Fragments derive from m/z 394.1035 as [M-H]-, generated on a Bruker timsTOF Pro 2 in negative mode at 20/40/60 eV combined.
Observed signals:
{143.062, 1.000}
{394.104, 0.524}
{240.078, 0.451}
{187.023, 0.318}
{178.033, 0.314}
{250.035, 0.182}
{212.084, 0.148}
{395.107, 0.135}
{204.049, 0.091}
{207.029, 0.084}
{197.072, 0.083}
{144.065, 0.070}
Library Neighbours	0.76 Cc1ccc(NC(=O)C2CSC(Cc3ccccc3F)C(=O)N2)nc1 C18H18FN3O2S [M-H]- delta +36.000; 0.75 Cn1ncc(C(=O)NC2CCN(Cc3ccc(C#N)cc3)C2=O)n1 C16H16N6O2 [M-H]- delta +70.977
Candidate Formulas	C21H18FN3O2S (+1.0 ppm), C14H26N3O4PS2 (+1.4 ppm), C12H28Cl2FN5S2 (-10.0 ppm); 168 CHNOPSFCl formulas within 10 ppm
Formula	C21H18FN3O2S
Rdbe	14
Smiles	O=C(Nc1ccc2ccccc2n1)C1CSC(Cc2ccccc2F)C(=O)N1
